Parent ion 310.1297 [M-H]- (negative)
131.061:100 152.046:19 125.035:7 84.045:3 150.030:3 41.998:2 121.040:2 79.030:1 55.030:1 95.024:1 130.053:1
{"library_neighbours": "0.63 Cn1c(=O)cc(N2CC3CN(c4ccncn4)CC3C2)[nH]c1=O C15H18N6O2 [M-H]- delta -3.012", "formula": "C16H17N5O2", "diagnostic_ions": "41.998 = cyanate", "smiles": "Cc1nc2ccccc2n1C1CN(c2cc(=O)n(C)c(=O)[nH]2)C1", "instrument": "Orbitrap ID-X", "collision_energy": "NCE 60%"}
